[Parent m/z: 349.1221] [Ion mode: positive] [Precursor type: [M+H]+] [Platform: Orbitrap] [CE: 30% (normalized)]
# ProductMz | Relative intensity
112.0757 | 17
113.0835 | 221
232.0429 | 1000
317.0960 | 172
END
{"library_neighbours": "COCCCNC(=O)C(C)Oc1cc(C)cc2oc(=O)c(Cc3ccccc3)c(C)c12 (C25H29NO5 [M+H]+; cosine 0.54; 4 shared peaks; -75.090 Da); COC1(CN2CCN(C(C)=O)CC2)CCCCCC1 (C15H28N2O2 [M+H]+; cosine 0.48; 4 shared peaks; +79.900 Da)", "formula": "C17H20N2O4S", "precursor_ion": "C17H21N2O4S+", "fragments": "317.0960 C16H17N2O3S+, 232.0429 C12H10NO2S+, 113.0835 C6H11NO+", "neutral_losses": "CH4O (methanol) to 317.0960", "rdbe": "9", "groups": "amide, methoxy, aniline nitrogen, sulfonamide, benzene ring", "smiles": "COCCCNC(=O)C(C)N1c2cccc3cccc(c23)S1(=O)=O"}
